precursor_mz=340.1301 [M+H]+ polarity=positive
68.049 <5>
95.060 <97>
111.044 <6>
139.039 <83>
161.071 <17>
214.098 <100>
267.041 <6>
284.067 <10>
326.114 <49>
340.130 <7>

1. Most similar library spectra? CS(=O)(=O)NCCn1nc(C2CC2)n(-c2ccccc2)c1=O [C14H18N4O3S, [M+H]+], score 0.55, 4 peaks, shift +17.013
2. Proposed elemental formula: C18H17N3O4
3. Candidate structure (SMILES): COC(=O)c1ccc(Cn2nc(C3CC3)n(-c3ccccc3)c2=O)o1
4. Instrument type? Orbitrap ID-X
5. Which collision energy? NCE 30
